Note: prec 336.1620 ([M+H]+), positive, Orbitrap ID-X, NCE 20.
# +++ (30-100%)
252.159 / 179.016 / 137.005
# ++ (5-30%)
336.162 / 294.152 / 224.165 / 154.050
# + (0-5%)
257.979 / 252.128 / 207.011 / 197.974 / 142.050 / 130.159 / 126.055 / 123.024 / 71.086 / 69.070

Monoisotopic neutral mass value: 335.1555. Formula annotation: C18H25NO3S. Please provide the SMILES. CCCCC(CC)CN1C(=O)C(O)=C(C(C)=O)C1c1cccs1.
